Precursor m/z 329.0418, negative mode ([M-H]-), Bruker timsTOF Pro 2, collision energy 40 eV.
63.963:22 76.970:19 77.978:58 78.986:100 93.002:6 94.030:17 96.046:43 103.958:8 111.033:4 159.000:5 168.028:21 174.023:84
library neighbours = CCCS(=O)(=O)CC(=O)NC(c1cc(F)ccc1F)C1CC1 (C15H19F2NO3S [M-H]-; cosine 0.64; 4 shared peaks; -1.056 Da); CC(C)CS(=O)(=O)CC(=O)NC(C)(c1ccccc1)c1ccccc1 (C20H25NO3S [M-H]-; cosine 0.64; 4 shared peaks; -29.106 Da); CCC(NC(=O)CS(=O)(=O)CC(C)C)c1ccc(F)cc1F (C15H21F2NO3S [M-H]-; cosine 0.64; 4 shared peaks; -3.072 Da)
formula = C13H12F2N2O4S
fragments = 174.023 C6H8NO3S-, 96.046 C5H6NO-, 78.986 CH3O2S-, 77.978 CH2O2S-, 63.963 O2S-
smiles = Cc1cc(CS(=O)(=O)CC(=O)Nc2ccc(F)cc2F)on1
